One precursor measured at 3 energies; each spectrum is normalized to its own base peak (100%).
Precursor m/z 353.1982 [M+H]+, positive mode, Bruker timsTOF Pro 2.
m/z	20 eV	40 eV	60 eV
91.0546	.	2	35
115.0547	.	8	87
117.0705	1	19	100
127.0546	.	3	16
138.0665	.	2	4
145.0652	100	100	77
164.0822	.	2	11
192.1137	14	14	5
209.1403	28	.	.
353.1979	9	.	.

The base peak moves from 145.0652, C10H9O+, at the lowest energy to 117.0705, C9H9+, at the highest.
{"fragments": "209.1403 C10H17N4O+, 192.1137 C10H14N3O+, 164.0822 C8H10N3O+, 145.0652 C10H9O+, 127.0546 C10H7+, 117.0705 C9H9+, 115.0547 C9H7+, 91.0546 C7H7+", "formula": "C20H24N4O2", "smiles": "CC(NC1CCCN(c2nccn(C)c2=O)C1)c1cc2ccccc2o1"}
